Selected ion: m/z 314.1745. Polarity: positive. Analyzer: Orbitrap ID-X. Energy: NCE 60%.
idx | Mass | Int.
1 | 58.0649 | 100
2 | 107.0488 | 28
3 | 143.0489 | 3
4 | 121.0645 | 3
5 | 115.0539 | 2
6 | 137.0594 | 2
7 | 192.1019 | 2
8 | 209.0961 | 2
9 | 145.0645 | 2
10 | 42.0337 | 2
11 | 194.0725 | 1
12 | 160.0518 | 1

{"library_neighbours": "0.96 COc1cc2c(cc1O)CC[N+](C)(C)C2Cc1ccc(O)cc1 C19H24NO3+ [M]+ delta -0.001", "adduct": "[M]+", "formula": "C19H24NO3+", "diagnostic_ions": "107.0488 = hydroxybenzyl; 58.0649 = dimethyliminium", "class": "Isoquinolines and derivatives", "np_class": "Alkaloids > Tyrosine alkaloids", "groups": "phenol; methoxy; quaternary ammonium; benzene ring", "name": "Magnocurarine", "smiles": "COc1cc2c(cc1O)C(Cc1ccc(O)cc1)[N+](C)(C)CC2", "reported_from": "Lindera megaphylla, Lindera angustifolia"}
